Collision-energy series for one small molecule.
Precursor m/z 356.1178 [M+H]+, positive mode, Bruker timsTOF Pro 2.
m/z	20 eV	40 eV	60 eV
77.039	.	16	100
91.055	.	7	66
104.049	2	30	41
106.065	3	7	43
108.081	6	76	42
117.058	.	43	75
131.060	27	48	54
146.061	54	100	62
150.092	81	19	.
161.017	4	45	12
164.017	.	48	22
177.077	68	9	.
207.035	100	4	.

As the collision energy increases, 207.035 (C8H7N4OS+) gives way to 77.039 (C6H5+) as the dominant ion.
FRAGMENTS	207.035 C8H7N4OS+; 164.017 C8H6NOS+; 150.092 C9H12NO+; 146.061 C9H8NO+; 117.058 C8H7N+; 108.081 C7H10N+; 106.065 C7H8N+; 104.049 C7H6N+
FORMULA	C17H17N5O2S
SMILES	Cc1ccc(NC(=O)CS(=O)Cc2nnnn2-c2ccccc2)cc1
